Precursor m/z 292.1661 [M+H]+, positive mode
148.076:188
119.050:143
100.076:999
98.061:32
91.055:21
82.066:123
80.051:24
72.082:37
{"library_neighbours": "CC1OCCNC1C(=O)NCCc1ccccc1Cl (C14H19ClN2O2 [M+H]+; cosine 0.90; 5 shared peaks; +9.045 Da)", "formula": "C15H21N3O3", "precursor_ion": "C15H22N3O3+", "diagnostic_ions": "91.055 = benzyl/tropylium", "groups": "amide, secondary amine, benzene ring, morpholine", "smiles": "CNC(=O)c1cccc(CNC(=O)C2NCCOC2C)c1", "instrument": "Bruker timsTOF Pro 2", "collision_energy": "40 eV", "ccs": "164.3"}
